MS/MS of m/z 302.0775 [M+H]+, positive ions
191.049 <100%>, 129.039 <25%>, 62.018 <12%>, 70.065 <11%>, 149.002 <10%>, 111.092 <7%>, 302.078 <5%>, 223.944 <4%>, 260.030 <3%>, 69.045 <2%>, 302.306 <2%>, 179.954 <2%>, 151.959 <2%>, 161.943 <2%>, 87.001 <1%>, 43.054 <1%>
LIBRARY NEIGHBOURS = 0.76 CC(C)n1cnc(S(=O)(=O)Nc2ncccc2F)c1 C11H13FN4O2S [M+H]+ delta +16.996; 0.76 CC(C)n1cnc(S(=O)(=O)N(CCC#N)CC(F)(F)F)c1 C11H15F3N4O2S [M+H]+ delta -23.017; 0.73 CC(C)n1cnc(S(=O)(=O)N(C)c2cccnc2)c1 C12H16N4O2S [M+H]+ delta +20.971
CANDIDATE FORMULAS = C13H17FNO2PS (+0.2 ppm), C14H17ClFNOS (-0.4 ppm), C10H7F4N7 (+1.1 ppm), C12H13F2N3O2S (+1.9 ppm), C7H8F5N7O (-2.7 ppm); 23 CHNOPSFCl formulas within 5 ppm
FORMULA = C12H13F2N3O2S
FRAGMENTS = 111.092 C6H11N2+
SMILES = CC(C)n1cnc(S(=O)(=O)Nc2ccc(F)c(F)c2)c1
NAME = N-(3,4-difluorophenyl)-1-(propan-2-yl)-1H-imidazole-4-sulfonamide
INSTRUMENT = Orbitrap ID-X
COLLISION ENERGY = NCE 30
